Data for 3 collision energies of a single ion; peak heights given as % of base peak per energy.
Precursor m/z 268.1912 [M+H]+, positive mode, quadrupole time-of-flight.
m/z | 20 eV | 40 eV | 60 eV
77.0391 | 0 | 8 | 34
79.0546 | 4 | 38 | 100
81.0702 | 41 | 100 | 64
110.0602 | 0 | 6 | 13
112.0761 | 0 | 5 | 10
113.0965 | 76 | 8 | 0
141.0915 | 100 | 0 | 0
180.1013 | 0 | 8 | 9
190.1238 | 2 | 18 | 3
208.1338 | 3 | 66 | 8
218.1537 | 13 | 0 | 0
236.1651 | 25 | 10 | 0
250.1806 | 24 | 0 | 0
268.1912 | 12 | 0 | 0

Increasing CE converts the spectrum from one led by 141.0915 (C8H13O2+) to one led by 79.0546 (C6H7+).
{"formula": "C15H25NO3", "smiles": "C1CC(O)(C2CC2)CN1C(=O)C1(CCOC)CCC1"}
